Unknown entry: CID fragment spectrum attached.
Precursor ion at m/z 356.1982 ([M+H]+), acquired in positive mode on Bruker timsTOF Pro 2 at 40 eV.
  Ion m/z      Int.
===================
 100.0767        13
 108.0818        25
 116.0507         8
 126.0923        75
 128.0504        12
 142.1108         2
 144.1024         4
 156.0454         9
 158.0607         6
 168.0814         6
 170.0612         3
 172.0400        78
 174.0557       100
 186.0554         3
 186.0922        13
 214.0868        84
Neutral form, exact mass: 355.1896. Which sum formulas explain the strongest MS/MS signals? 214.0868 C13H12NO2+; 174.0557 C10H8NO2+; 172.0400 C10H6NO2+; 126.0923 C7H12NO+; 108.0818 C7H10N+. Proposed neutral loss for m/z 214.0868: C7H14N2O. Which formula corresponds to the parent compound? C20H25N3O3. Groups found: amide, alcohol, tertiary amine, benzene ring, pyridine, pyrrolidine. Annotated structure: CCCOc1nc2ccccc2cc1C(=O)N1CC(N2CCC(O)C2)C1.
